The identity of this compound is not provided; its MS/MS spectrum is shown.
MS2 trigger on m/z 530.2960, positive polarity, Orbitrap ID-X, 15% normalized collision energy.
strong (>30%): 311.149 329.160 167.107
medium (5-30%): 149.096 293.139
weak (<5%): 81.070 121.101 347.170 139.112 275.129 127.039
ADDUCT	[M+NH4]+
FRAGMENTS	329.160 C16H25O7+, 311.149 C16H23O6+, 167.107 C10H15O2+
FORMULA	C26H40O10
NP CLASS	Terpenoids / Sesquiterpenoids / Germacrane sesquiterpenoids
GROUPS	ester; alcohol; glycoside
NAME	Cuniloside B
SMILES	CC(C)(O)C1CC=C(C(=O)OCC2OC(OC(=O)C3=CCC(C(C)(C)O)CC3)C(O)C(O)C2O)CC1
REPORTED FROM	Eucalyptus globulus, Eucalyptus polybractea and 3 more
